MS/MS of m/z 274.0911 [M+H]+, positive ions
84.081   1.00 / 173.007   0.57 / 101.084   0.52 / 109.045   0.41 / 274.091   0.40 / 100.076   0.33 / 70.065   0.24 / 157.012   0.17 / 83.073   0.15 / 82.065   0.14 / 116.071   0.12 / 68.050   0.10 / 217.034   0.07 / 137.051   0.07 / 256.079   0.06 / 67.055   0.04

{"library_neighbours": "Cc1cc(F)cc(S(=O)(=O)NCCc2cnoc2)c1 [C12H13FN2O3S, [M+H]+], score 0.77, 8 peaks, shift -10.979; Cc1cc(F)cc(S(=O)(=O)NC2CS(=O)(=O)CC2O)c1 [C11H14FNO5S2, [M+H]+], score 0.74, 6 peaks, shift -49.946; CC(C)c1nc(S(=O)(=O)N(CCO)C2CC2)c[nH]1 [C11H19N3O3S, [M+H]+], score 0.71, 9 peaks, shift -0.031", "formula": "C12H16FNO3S", "groups": "alcohol; sulfonamide; benzene ring; aryl fluoride", "name": "N-cyclopropyl-4-fluoro-N-(2-hydroxyethyl)-3-methylbenzene-1-sulfonamide", "smiles": "Cc1cc(S(=O)(=O)N(CCO)C2CC2)ccc1F", "instrument": "Bruker timsTOF Pro 2", "collision_energy": "20 eV", "ccs": "155.0"}
